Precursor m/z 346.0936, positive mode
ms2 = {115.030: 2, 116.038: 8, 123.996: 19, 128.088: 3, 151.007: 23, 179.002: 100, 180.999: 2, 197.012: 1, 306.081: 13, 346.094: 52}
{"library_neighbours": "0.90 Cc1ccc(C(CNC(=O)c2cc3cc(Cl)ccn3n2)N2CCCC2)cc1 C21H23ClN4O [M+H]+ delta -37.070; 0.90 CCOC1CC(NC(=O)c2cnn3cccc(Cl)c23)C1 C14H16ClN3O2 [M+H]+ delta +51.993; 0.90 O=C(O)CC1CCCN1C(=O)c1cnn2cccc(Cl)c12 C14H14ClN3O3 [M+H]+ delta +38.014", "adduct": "[M+H]+", "neutral_mass": "345.0856", "candidate_formulas": "C11H21Cl2N3O5 (+1.4 ppm), C15H15ClF3N3O (+2.2 ppm), C12H15F4NO6 (+8.0 ppm); 83 CHNOPSFCl formulas within 10 ppm", "formula": "C15H15ClF3N3O", "name": "1-{5-chloropyrazolo[1,5-a]pyridine-2-carbonyl}-2,2-dimethyl-3-(trifluoromethyl)pyrrolidine", "smiles": "CC1(C)C(C(F)(F)F)CCN1C(=O)c1cc2cc(Cl)ccn2n1", "instrument": "Bruker timsTOF Pro 2", "collision_energy": "stepped 20/40/60 eV", "ccs": "171.6"}
